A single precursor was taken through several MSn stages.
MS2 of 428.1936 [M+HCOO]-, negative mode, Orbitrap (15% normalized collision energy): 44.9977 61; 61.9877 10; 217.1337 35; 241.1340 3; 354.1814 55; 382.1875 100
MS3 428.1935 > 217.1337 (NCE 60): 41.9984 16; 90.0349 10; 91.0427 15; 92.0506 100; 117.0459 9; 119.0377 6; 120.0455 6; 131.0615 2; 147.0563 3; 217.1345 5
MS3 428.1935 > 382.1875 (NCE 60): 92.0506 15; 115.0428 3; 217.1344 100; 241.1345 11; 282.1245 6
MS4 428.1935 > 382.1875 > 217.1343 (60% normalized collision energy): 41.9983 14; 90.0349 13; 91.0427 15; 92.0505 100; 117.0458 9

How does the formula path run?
C21H26N5O5- -(C8H9N3O4)-> C13H17N2O-
C21H26N5O5- -(CH2O2)-> C20H24N5O3- -(C7H7N3O2)-> C13H17N2O-
formula	C20H25N5O3
smiles	O=C(Nc1ccc(C(=O)N2CCCCCC2)cc1)c1cn(C2CCOC2)nn1
